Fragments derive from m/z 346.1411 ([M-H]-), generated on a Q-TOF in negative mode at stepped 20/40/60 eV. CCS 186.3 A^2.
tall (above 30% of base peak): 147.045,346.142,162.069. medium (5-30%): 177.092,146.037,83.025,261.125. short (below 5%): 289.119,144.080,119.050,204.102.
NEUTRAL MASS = 347.1481
PRECURSOR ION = C17H20N3O5-
FRAGMENTS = 261.125 C14H17N2O3-, 177.092 C11H13O2-, 162.069 C8H8N3O-, 147.045 C9H7O2-, 146.037 C7H4N3O-, 83.025 C3H3N2O-
FORMULA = C17H21N3O5
RDBE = 9
GROUPS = carboxylic acid; methoxy; tertiary amine; benzene ring
SMILES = COc1cc2c(cc1OC)C(CC(=O)O)N(Cc1nonc1C)CC2
